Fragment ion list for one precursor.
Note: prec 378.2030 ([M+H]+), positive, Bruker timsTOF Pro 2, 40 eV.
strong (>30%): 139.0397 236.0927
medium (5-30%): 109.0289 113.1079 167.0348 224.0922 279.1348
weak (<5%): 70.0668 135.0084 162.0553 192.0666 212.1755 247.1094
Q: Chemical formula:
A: C19H27N3O5
Q: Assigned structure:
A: COC(=O)Cc1occc1C(=O)N1CCCN(CC(=O)N2CCCC2)CC1
